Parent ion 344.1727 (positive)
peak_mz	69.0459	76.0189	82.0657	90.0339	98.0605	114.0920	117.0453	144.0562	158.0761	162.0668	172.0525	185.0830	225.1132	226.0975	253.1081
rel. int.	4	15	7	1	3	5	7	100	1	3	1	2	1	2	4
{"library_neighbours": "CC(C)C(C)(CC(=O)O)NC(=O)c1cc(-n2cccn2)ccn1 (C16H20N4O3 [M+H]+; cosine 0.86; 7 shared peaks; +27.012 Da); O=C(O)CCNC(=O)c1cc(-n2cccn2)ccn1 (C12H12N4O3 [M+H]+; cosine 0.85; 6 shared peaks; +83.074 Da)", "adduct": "[M+H]+", "neutral_mass": "343.1644", "formula": "C17H21N5O3", "fragments": "144.0562 C8H6N3+; 117.0453 C7H5N2+; 114.0920 C6H12NO+; 82.0657 C5H8N+; 76.0189 C5H2N+", "smiles": "CNC(=O)C1(COC)CCCN1C(=O)c1cc(-n2cccn2)ccn1", "instrument": "Bruker timsTOF Pro 2", "collision_energy": "60 eV", "ccs": "260.3"}
